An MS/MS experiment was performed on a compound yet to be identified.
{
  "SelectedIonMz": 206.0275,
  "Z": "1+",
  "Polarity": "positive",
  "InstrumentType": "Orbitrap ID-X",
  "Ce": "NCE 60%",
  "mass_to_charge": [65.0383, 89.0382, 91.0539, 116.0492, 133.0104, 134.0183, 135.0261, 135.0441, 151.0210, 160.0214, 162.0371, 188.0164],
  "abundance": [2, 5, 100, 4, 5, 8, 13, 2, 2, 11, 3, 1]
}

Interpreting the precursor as [M+H]+ gives M = 206.0275 - 1.0073, i.e. 205.0202 Da.
Candidate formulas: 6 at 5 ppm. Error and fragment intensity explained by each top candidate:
C4H6F3NO5 +2.0 ppm, 13%
C10H7NO2S +2.3 ppm, 100%
C7H8FNO3S -3.3 ppm, 69%
Under C10H7NO2S, m/z 160.0214 reads as C9H6NS+; under C7H8FNO3S it has no valid formula.
Formula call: C10H7NO2S | +2.3 ppm | RDBE 8
Explained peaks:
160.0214 C9H6NS+, loss of formic acid (or H2O + CO) (CH2O2)
89.0382 C7H5+, loss of C3H3NO2S
Each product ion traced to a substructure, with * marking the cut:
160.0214 *c1cccc(-c2cscn2)c1
Final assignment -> 3-(1,3-thiazol-4-yl)benzoic acid, C10H7NO2S, O=C(O)c1cccc(-c2cscn2)c1
